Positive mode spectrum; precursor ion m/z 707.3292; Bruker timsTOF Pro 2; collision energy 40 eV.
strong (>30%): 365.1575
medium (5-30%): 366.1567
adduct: [2M+Na]+
formula: C18H22N4O3
rdbe: 10
